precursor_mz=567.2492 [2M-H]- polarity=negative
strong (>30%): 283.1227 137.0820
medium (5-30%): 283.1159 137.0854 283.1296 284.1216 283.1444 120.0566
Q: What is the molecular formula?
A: C15H16N4O2
Q: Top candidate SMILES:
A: O=C(C1Cc2ccccc2O1)N1CCC(c2nnc[nH]2)C1
Q: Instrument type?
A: Bruker timsTOF Pro 2
Q: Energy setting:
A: stepped 20/40/60 eV
Q: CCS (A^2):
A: 233.7
